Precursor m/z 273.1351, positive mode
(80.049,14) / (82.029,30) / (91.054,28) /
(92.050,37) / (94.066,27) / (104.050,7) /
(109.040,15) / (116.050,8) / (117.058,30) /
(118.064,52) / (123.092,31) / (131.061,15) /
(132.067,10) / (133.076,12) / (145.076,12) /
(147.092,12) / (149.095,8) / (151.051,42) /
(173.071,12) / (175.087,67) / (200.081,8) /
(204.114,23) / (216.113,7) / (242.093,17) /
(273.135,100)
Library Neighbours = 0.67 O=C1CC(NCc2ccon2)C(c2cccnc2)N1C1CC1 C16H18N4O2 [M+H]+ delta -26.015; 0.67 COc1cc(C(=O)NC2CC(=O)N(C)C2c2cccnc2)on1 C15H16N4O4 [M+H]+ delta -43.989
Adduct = [M+H]+
Formula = C14H16N4O2
Fragments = 175.087 C10H11N2O+, 151.051 C7H7N2O2+, 123.092 C7H11N2+, 118.064 C8H8N+, 117.058 C8H7N+, 94.066 C6H8N+, 92.050 C6H6N+, 82.029 C4H4NO+
Rdbe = 9
Smiles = CN1C(=O)CC(NCc2ccon2)C1c1cccnc1
Instrument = Bruker timsTOF Pro 2
Collision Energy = stepped 20/40/60 eV
Ccs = 161.9
